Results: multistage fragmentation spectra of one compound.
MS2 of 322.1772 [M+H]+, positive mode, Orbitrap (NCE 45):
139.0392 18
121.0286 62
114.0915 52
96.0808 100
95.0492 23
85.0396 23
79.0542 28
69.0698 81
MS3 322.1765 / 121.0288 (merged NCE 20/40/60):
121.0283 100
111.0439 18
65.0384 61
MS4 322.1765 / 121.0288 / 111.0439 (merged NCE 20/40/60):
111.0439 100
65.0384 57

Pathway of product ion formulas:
C16H24N3O4+, minus C9H19N3O2 gives C7H5O2+
Formula	C16H23N3O4
Smiles	CCOC(=O)c1ccc(OC(=O)CCCCCN=C(N)N)cc1
Name	gabexate
